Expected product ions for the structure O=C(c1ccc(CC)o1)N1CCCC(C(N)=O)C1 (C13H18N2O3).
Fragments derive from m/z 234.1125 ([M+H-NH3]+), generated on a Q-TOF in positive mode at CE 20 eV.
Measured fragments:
strong (>30%): 123.0447
medium (5-30%): 234.1138 206.1173 94.0653
weak (<5%): 138.0556 67.0544
Ion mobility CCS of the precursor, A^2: 148.5
